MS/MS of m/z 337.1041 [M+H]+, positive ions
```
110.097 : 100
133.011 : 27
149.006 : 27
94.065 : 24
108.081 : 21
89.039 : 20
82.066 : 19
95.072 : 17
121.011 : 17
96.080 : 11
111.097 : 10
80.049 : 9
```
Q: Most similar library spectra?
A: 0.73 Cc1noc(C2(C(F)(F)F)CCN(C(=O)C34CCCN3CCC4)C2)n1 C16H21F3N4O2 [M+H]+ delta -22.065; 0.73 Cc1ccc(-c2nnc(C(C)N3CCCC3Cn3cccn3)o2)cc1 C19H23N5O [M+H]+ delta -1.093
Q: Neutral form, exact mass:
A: 336.0966
Q: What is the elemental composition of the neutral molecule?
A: C16H20N2O2S2
Q: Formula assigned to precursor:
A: C16H21N2O2S2+
Q: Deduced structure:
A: CN1CCC2CN(S(=O)(=O)c3csc4ccccc34)CC2C1
Q: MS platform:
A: Bruker timsTOF Pro 2
Q: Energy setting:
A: 60 eV
Q: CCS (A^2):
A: 173.4
